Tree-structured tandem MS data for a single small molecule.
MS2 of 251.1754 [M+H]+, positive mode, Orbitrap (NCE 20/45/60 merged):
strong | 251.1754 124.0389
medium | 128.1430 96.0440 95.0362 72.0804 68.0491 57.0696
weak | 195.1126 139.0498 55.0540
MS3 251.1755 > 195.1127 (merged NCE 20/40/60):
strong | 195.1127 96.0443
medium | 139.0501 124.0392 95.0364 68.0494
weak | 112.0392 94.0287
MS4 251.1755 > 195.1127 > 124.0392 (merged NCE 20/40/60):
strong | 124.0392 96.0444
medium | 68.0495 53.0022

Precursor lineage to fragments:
C14H23N2O2+ -(C4H8)-> C10H15N2O2+ -(C4H9N)-> C6H6NO2+
1. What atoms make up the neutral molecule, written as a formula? C14H22N2O2
2. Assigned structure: CC(C)CN(CC(C)C)C(=O)c1cncc(O)c1
